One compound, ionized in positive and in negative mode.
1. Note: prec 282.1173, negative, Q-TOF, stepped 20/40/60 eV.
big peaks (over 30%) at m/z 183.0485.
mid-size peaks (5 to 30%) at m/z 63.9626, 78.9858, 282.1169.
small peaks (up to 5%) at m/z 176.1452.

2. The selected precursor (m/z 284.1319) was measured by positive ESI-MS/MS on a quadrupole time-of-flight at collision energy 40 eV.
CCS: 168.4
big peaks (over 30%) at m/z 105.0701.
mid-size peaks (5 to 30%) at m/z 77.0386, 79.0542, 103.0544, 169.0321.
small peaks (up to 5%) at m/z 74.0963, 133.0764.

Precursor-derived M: 283.1246 from 282.1173 as [M-H]-; 283.1246 from 284.1319 as [M+H]+.
Formula	C14H21NO3S
Fragments	from the [M+H]+ precursor, 169.0321 C8H9O2S+, 105.0701 C8H9+, 103.0544 C8H7+, 77.0386 C6H5+
Smiles	Cc1ccc(S(=O)(=O)CC(=O)NCC(C)C)cc1C
